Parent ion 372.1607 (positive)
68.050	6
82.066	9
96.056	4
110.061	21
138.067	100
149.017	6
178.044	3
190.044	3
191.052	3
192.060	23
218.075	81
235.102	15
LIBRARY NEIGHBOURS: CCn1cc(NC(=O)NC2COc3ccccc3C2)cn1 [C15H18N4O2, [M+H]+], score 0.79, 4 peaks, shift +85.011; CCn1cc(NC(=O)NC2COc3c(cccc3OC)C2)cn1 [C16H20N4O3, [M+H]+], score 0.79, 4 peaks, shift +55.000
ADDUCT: [M+H]+
FORMULA: C17H21N7OS
FRAGMENTS: 218.075 C11H12N3S+; 192.060 C9H10N3S+; 138.067 C6H8N3O+
GROUPS: amide; piperazine; thiophene; pyrimidine
SMILES: Cc1cc2c(N3CCN(C(=O)CCc4cn(C)nn4)CC3)ncnc2s1
NAME: 3-(1-methyl-1H-1,2,3-triazol-4-yl)-1-(4-{6-methylthieno[2,3-d]pyrimidin-4-yl}piperazin-1-yl)propan-1-one
INSTRUMENT: Bruker timsTOF Pro 2
COLLISION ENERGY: 40 eV
CCS: 177.0
